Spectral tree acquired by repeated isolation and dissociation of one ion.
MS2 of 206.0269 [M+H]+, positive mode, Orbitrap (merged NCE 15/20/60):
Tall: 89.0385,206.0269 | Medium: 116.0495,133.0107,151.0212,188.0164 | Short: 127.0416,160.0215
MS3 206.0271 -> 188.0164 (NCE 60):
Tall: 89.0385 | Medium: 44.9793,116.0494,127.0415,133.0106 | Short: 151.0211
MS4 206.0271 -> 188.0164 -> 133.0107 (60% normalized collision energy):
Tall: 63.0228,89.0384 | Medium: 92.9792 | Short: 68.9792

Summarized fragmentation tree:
C10H8NO2S+ -(H2O)-> C10H6NOS+ -(C2HNO)-> C8H5S+
formula	C10H7NO2S
smiles	O=C(O)c1ncsc1-c1ccccc1
